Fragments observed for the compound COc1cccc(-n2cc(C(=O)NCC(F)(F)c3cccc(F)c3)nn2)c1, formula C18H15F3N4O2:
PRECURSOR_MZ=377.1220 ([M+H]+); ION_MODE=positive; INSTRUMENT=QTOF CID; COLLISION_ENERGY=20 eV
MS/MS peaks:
357.1166	57
309.1043	41
301.1153	24
282.0970	13
281.1093	18
174.0555	100
148.0760	46
147.0683	40
